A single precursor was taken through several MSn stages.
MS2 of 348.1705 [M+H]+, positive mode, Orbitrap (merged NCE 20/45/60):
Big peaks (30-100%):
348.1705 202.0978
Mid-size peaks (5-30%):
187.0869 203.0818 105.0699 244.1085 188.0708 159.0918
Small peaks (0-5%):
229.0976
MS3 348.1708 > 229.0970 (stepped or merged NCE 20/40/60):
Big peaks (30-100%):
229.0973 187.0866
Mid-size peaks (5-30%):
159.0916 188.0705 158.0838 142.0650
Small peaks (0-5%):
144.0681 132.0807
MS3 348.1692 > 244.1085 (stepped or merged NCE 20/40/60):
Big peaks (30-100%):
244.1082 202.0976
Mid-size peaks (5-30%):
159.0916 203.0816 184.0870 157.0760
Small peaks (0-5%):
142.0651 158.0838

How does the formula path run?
C21H22N3O2+ -(C8H9N)-> C13H13N2O2+
C21H22N3O2+ -(C8H8)-> C13H14N3O2+
Which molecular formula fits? C21H21N3O2. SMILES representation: O=C(NC(C)c1ccccc1)c1cc(NC(C)=O)cc2nc(C)ccc12. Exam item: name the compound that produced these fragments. 7-ACETAMIDO-2-METHYL-N-(1-PHENYLETHYL)QUINOLINE-5-CARBOXAMIDE.
